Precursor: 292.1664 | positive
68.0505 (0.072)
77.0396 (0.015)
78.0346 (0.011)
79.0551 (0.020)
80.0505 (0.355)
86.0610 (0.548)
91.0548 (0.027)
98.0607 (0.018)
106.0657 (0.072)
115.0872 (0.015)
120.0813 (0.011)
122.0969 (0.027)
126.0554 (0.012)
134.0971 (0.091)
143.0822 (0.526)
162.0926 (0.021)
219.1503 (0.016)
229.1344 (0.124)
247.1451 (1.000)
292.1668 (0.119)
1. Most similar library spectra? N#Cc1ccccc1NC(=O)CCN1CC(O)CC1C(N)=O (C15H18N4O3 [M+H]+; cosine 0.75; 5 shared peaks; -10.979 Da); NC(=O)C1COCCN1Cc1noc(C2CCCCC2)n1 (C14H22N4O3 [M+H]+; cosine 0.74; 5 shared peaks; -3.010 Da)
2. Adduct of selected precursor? [M+H]+
3. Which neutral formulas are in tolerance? C15H21N3O3 (+2.9 ppm), C13H23F2N3S (+3.6 ppm), C8H18FN9O2 (+8.2 ppm); 15 CHNOPSFCl formulas within 10 ppm
4. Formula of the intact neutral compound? C15H21N3O3
5. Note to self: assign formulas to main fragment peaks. 247.1451 C14H19N2O2+; 229.1344 C14H17N2O+; 143.0822 C6H11N2O2+; 134.0971 C9H12N+; 106.0657 C7H8N+; 86.0610 C4H8NO+; 80.0505 C5H6N+; 68.0505 C4H6N+
6. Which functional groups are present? amide; alcohol; tertiary amine; benzene ring; pyrrolidine
7. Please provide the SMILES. CCN(C(=O)CN1CC(O)CC1C(N)=O)c1ccccc1
8. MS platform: Bruker timsTOF Pro 2
9. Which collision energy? stepped 20/40/60 eV
10. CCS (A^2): 170.2
